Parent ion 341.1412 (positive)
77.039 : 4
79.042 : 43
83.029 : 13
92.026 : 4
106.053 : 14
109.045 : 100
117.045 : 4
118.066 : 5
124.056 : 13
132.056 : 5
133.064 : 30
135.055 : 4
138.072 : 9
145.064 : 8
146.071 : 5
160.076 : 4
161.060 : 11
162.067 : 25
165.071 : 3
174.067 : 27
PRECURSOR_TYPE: [M+H]+. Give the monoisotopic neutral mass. 340.1336. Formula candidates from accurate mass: C11H17FN10S (-0.9 ppm), C18H17FN4O2 (+1.1 ppm), C10H24N6O3S2 (-3.5 ppm), C10H22ClFN8S (-6.3 ppm); 59 CHNOPSFCl formulas within 10 ppm. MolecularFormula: C18H17FN4O2. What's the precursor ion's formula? C18H18FN4O2+. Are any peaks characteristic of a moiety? 109.045 = fluorobenzyl; 77.039 = phenyl. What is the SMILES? CN(Cc1ccccc1F)C(=O)COc1cccc(-n2cncn2)c1. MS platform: Bruker timsTOF Pro 2. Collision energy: 60 eV. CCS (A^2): 170.2.
